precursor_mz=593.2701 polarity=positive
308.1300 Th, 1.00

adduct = [2M+Na]+
formula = C14H23NO3S
instrument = Bruker timsTOF Pro 2
collision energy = stepped 20/40/60 eV
ccs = 236.7
